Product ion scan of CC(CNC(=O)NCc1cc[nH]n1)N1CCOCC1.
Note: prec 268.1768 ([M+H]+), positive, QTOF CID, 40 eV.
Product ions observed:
strong (>30%): 81.045 128.107 171.113
medium (5-30%): 88.076 98.071 101.071 127.087 181.108
